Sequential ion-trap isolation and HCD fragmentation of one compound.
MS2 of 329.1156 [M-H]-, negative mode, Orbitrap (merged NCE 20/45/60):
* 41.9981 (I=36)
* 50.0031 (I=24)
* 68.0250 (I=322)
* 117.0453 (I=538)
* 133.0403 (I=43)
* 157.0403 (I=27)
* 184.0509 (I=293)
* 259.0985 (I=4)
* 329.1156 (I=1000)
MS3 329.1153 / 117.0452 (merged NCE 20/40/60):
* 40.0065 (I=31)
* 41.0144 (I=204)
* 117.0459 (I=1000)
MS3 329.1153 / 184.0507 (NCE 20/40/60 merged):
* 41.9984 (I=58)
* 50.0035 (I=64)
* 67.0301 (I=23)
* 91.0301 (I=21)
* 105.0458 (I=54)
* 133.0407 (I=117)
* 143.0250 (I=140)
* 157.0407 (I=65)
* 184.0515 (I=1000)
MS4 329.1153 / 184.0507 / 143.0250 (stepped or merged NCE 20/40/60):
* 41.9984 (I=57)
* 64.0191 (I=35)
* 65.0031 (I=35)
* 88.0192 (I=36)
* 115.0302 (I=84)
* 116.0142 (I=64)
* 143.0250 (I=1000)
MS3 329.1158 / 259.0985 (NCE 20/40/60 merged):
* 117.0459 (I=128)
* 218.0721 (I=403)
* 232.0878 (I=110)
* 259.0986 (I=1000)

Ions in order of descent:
C18H13N6O-, minus C8H7N3 gives C10H6N3O-, minus C2H3N gives C8H3N2O-
formula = C18H14N6O
smiles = O=C(Nc1ccc(-n2ccnc2)cc1)c1ccc(-n2cnnc2)cc1
